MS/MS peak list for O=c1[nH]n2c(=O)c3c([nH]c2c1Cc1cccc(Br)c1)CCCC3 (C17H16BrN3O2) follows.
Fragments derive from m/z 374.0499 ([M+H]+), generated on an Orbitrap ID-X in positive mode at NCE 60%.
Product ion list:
90.0461, 0.043
149.0831, 0.044
160.0628, 0.026
161.0703, 0.031
162.0785, 0.030
168.9644, 0.621
177.0528, 0.096
190.0607, 0.948
204.0764, 0.425
205.0842, 1.000
218.0920, 0.092
